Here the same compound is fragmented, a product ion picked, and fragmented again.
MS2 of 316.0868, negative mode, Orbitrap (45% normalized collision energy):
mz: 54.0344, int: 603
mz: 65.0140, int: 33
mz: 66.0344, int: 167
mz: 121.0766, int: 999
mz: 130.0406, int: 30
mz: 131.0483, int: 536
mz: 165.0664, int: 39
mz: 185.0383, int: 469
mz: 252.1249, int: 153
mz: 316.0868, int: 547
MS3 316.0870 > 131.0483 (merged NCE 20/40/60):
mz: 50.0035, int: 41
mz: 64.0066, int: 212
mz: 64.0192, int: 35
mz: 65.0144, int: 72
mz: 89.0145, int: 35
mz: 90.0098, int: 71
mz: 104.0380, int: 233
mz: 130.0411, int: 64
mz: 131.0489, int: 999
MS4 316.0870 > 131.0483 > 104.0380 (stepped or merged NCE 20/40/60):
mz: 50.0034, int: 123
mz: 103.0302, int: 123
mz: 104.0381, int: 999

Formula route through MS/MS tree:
C14H14N5O2S- -(C7H9N2O2S)-> C7H5N3- -(CHN)-> C6H4N2-
Which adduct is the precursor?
[M-H]-
Formula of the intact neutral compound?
C14H15N5O2S
Annotation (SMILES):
Cn1nc(C2CC2)cc1S(=O)(=O)Nc1cccc2[nH]ncc12
